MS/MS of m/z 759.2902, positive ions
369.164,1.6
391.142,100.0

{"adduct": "[2M+Na]+", "formula": "C16H24N4O4S", "rdbe": "7", "instrument": "Bruker timsTOF Pro 2", "collision_energy": "40 eV", "ccs": "267.2"}
